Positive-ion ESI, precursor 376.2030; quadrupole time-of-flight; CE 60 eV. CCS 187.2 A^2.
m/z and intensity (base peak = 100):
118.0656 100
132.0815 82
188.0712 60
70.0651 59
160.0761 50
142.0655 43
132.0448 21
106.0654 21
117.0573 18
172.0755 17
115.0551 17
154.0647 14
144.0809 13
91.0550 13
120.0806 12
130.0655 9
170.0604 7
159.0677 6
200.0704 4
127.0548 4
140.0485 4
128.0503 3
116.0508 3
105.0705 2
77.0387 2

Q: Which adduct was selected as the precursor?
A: [M+H]+
Q: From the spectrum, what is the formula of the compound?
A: C23H25N3O2
Q: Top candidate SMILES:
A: O=C(Nc1ccccc1CN1CCc2ccccc21)C1CC(=O)N(C2CC2)C1
